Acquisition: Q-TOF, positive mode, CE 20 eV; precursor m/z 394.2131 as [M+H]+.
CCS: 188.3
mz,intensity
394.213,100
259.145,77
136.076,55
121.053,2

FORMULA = C23H27N3O3
SMILES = COc1ccccc1N1CC(C(=O)N2CCCN(c3ccccc3)CC2)CC1=O
